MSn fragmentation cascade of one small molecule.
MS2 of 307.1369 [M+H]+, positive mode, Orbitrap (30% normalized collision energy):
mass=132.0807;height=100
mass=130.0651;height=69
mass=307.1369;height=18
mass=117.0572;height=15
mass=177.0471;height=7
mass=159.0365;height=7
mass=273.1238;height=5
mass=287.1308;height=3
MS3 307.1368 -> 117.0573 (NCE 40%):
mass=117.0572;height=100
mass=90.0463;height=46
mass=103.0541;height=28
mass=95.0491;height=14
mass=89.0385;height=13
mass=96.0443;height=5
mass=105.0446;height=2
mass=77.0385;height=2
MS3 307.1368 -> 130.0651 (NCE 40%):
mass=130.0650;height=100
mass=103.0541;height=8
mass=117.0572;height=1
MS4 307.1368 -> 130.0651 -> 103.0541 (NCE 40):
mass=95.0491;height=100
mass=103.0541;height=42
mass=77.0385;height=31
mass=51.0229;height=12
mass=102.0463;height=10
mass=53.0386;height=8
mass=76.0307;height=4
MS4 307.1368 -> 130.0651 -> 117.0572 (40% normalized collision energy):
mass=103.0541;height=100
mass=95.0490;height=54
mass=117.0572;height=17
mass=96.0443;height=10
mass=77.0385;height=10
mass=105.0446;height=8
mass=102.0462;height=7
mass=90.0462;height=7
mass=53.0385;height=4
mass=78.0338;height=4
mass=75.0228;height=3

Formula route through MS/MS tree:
C15H17F2N4O+ -(C6H9F2N3O)-> C9H8N+ -(CHN)-> C8H7+
C15H17F2N4O+ -(C6H9F2N3O)-> C9H8N+ -(CH)-> C8H7N+
Formula: C15H16F2N4O
Smiles: Cn1nc(C(=O)NC(c2cccnc2)C2CC2)cc1C(F)F
